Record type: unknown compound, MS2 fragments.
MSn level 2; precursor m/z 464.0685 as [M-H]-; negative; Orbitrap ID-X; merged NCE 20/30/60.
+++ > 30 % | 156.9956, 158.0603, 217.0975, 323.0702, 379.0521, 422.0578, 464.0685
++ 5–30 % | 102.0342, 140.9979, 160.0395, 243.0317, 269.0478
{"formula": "C20H20ClN3O6S", "name": "N-(4-{3-[(5-CHLORO-2-METHOXYPHENYL)SULFAMOYL]-4-METHOXYPHENYL}-3-METHYL-1,2-OXAZOL-5-YL)ACETAMIDE", "smiles": "COc1ccc(Cl)cc1NS(=O)(=O)c1cc(-c2c(C)noc2NC(C)=O)ccc1OC"}
